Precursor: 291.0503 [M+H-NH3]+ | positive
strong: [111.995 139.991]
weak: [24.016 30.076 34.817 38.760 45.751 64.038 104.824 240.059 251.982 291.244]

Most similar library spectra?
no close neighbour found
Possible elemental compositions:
C12H13ClF3N3O (-1.1 ppm), C9H16F3NO5S (-1.8 ppm), C15H12ClF2N3 (+2.6 ppm), C12H19Cl2N3S (+6.2 ppm), C8H15F2NO9 (-6.2 ppm); 58 CHNOPSFCl formulas within 10 ppm
Which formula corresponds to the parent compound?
C12H13ClF3N3O
Structure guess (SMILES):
NC1CCC(C(F)(F)F)N(C(=O)c2ccncc2Cl)C1
Instrument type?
Bruker timsTOF Pro 2
Energy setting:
40 eV
CCS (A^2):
148.7
